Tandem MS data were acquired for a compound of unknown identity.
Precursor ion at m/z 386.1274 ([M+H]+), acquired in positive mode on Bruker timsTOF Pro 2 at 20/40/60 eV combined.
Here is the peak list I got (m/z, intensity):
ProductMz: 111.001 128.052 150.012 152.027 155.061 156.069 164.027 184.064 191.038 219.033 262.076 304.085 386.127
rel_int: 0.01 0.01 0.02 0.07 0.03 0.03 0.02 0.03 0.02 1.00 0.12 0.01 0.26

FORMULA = C20H20ClN3O3
GROUPS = amide, benzene ring, morpholine, furan, pyrazole, aryl chloride
SMILES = Cc1ccc(C2COCCN2C(=O)c2cnn(-c3ccccc3Cl)c2C)o1
